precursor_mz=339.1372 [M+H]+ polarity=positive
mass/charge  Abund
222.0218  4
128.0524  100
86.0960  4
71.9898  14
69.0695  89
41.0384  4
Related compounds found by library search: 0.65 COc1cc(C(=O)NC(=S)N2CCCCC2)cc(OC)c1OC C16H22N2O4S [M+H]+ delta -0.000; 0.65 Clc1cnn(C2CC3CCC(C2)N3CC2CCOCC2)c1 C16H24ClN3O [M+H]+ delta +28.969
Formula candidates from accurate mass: C16H22N2O4S (-0.3 ppm), C11H20ClF5N4 (+0.8 ppm), C9H19F5N6S (-3.8 ppm), C17H23O5P (+4.8 ppm), C7H21F3N8S2 (+4.9 ppm); 35 CHNOPSFCl formulas within 5 ppm
Which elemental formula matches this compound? C16H22N2O4S
Identify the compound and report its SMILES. COC(=O)c1cc(OC)c(OC)cc1NC(=S)N1CCCCC1
Which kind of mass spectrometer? Orbitrap ID-X
Energy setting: NCE 60%
